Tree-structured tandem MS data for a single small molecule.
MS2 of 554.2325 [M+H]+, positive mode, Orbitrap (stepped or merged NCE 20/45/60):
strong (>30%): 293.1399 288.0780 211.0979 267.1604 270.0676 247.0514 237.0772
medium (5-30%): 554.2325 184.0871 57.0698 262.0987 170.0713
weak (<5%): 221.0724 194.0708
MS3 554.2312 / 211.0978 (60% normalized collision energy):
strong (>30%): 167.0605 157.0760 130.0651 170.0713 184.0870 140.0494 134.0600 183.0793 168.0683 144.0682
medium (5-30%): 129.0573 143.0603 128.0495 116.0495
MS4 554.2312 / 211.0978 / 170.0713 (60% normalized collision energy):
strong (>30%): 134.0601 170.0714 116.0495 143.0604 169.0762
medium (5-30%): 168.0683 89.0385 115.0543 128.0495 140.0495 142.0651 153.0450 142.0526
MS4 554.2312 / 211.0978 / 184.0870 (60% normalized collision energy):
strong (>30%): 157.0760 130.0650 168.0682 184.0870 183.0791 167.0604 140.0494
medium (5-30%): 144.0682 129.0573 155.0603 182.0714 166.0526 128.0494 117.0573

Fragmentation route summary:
C30H29FN7O3+, minus C18H18FN3O3 gives C12H11N4+, minus C2H3N gives C10H8N3+
C30H29FN7O3+, minus C18H18FN3O3 gives C12H11N4+, minus CHN gives C11H10N3+
FORMULA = C30H28FN7O3
CLASS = Ethers
SMILES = CNC(=O)c1cc(Oc2ccc(NC(=O)Nc3cc(C(C)(C)C)nn3-c3ccc4ncccc4c3)c(F)c2)ccn1
NAME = Rebastinib
